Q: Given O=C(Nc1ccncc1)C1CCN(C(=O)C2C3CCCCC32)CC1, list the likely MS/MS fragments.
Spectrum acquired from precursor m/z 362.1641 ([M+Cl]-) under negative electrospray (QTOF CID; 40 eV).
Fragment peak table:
Abundant	204.114 [C11H14N3O-]	326.187 [C19H24N3O2-]
Less abundant	93.046 [C5H5N2-]	232.135 [C14H18NO2-]
CCS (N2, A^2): 278.0
